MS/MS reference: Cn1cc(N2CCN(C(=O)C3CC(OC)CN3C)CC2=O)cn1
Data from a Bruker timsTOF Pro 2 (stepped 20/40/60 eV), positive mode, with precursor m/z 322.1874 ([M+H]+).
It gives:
[67.042, 6]; [82.065, 87]; [114.092, 100]; [322.188, 30]
